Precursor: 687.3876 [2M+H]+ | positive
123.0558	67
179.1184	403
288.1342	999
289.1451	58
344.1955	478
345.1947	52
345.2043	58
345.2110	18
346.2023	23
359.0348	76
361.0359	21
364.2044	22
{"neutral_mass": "343.1896", "formula": "C19H25N3O3", "precursor_ion": "C38H51N6O6+", "fragments": "344.1955 C19H26N3O3+; 288.1342 C15H18N3O3+; 179.1184 C10H15N2O+; 123.0558 C6H7N2O+", "smiles": "CCc1c(C(=O)NCCc2ccc3c(c2)OCO3)cnn1C(C)(C)C", "name": "N-[2-(1,3-dioxaindan-5-yl)ethyl]-1-tert-butyl-5-ethyl-1H-pyrazole-4-carboxamide", "instrument": "Bruker timsTOF Pro 2", "collision_energy": "40 eV", "ccs": "251.7"}
